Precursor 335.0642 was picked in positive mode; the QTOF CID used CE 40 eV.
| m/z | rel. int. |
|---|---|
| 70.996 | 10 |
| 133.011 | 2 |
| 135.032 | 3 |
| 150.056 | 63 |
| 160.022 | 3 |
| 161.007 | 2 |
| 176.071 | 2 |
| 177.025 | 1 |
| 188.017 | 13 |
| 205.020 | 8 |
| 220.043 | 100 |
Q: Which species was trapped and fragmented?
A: [M+H]+
Q: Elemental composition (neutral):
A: C14H14N4O2S2
Q: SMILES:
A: COc1cc(-c2nc(CSc3nncn3C)cs2)ccc1O
